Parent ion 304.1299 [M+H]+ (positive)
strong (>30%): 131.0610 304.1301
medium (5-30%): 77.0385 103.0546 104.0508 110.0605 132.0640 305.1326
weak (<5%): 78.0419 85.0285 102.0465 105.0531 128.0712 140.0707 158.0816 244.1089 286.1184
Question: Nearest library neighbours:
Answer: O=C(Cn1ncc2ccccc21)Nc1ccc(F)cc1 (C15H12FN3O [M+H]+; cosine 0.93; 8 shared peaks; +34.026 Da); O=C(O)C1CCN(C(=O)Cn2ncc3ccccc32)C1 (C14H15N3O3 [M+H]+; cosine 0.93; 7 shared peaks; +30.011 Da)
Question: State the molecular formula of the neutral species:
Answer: C15H17N3O4
Question: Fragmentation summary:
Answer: 131.0610 C8H7N2+; 110.0605 C6H8NO+; 77.0385 C6H5+
Question: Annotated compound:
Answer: 2-{4-[2-(1H-indazol-1-yl)acetyl]morpholin-2-yl}acetic acid
Question: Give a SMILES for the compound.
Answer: O=C(O)CC1CN(C(=O)Cn2ncc3ccccc32)CCO1
Question: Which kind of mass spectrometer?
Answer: Bruker timsTOF Pro 2
Question: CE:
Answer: stepped 20/40/60 eV
Question: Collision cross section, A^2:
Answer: 167.0
